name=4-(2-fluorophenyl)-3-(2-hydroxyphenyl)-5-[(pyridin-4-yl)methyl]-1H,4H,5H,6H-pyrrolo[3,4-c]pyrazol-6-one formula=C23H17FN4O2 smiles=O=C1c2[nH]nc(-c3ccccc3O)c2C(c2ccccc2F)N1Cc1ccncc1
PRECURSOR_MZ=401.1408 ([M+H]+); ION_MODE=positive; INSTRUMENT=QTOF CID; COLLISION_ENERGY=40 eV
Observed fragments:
292.096  999 C16H12N4O2+ / 322.099  586 C18H13FN3O2+ / 80.050  508 C5H6N+ / 295.089  480 C17H12FN2O2+ / 279.094  328 C17H12FN2O+ / 401.141  219 C23H18FN4O2+ / 267.094  197 C16H12FN2O+ / 384.117  181 C23H15FN3O2+ / 106.053  134 C6H6N2+ / 107.061  121 C6H7N2+ / 105.045  119 C6H5N2+ / 294.096  99
